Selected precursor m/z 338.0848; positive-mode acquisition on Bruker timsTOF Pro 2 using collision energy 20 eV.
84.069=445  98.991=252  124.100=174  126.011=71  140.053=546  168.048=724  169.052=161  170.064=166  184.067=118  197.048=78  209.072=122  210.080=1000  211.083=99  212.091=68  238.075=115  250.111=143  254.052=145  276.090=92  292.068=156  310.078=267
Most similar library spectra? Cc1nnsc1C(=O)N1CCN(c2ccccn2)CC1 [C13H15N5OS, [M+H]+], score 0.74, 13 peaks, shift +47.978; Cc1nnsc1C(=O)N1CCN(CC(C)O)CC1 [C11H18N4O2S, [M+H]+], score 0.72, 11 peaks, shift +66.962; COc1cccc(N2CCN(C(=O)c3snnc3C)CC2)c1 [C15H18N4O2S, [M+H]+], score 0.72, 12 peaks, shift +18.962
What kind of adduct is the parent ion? [M+H]+
Neutral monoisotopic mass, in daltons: 337.0764
Formula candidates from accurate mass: C11H11N7O6 (+1.3 ppm), C14H18F3NOS2 (-2.0 ppm), C14H16ClN5OS (+3.3 ppm), C17H14F3NOS (+8.0 ppm), C15H17ClN3O2P (+8.4 ppm); 86 CHNOPSFCl formulas within 10 ppm
Elemental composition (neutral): C14H16ClN5OS
Interpreted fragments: 238.075 C11H13ClN3O+, 210.080 C10H13ClN3+, 84.069 C4H8N2+
Present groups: amide; tertiary amine; pyridine; piperazine; aryl chloride
Q: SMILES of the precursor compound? Cc1nnsc1C(=O)N1CCN(Cc2ccc(Cl)cn2)CC1
